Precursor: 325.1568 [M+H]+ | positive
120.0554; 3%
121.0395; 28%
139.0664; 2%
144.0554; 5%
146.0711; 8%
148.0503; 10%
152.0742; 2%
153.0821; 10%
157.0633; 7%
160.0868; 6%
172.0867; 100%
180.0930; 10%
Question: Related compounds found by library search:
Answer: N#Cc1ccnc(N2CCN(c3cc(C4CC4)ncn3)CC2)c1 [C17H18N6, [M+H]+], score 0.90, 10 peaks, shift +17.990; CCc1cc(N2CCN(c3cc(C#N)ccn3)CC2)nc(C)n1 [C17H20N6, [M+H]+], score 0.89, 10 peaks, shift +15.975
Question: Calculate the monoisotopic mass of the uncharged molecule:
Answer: 324.1499
Question: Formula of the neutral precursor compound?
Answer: C17H17FN6
Question: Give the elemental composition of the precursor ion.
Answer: C17H18FN6+
Question: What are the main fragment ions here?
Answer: 180.0930 C9H11FN3+, 172.0867 C10H10N3+, 146.0711 C8H8N3+
Question: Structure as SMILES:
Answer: N#Cc1cccc(N2CCN(c3ncnc(C4CC4)c3F)CC2)n1
Question: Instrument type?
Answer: Orbitrap ID-X
Question: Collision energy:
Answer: NCE 60
